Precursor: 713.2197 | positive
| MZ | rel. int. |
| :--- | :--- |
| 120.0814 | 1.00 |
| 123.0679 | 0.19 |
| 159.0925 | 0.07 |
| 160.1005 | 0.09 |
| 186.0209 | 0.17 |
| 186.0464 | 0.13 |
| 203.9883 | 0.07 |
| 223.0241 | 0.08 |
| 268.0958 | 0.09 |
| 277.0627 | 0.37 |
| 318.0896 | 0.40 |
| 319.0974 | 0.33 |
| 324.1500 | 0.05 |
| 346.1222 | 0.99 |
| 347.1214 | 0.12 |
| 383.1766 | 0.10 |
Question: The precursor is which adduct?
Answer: [2M+Na]+
Question: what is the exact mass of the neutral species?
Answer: 345.1147
Question: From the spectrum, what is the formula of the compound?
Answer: C17H19N3O3S
Question: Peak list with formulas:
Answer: 186.0209 C7H8NO3S+, 160.1005 C10H12N2+, 120.0814 C8H10N+
Question: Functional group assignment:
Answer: aniline nitrogen; nitrile; sulfonamide; benzene ring; pyridine
Question: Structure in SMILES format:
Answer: c1ccc(C)cc1N(CCC#N)S(=O)(=O)c1ccc(OCC)nc1
Question: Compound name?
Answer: N-(2-cyanoethyl)-6-ethoxy-N-(3-methylphenyl)pyridine-3-sulfonamide
Question: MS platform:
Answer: Bruker timsTOF Pro 2
Question: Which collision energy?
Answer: 60 eV
Question: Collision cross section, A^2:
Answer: 245.5
